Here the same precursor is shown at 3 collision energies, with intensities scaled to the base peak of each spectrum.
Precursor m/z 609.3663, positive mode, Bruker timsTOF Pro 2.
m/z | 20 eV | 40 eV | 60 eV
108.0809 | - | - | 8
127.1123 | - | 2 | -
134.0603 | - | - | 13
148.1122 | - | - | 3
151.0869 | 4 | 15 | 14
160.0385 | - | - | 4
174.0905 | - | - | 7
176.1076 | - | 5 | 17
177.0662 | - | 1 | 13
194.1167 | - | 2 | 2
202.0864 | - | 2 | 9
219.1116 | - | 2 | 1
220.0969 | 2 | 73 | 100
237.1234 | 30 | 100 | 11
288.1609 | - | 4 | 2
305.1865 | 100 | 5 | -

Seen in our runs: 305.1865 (C17H25N2O3+) tops the low-energy scan, 220.0969 (C12H14NO3+) tops the high-energy scan.
Q: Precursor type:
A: [2M+H]+
Q: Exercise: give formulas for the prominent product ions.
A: 305.1865 C17H25N2O3+; 237.1234 C12H17N2O3+; 220.0969 C12H14NO3+; 177.0662 C9H9N2O2+; 176.1076 C11H14NO+; 151.0869 C8H11N2O+; 134.0603 C8H8NO+
Q: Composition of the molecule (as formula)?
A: C17H24N2O3
Q: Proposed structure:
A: CCC(OC1CCCC1)C(=O)Nc1cc(C(N)=O)ccc1C
